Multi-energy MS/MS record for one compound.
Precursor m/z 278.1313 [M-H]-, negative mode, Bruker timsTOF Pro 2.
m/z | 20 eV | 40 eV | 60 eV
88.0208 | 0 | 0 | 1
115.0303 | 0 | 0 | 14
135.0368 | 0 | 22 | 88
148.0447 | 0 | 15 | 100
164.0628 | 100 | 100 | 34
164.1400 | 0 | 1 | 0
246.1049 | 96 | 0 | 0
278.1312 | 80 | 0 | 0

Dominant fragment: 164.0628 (C8H7FN3-) at low energy, 148.0447 (C8H5FN2-) at high energy.
Fragments: 246.1049 C13H13FN3O-; 164.0628 C8H7FN3-; 148.0447 C8H5FN2-; 135.0368 C7H4FN2-; 115.0303 C7H3N2-
Formula: C14H18FN3O2
Smiles: COC(C)(C)CC(=O)NCc1nc2c(F)cccc2[nH]1
